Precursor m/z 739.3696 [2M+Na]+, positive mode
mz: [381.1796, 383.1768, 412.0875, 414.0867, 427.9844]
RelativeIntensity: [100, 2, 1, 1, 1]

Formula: C20H26N2O4
Fragments: 381.1796 C20H26N2NaO4+
Instrument: Bruker timsTOF Pro 2
Collision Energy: 20 eV
Ccs: 259.0
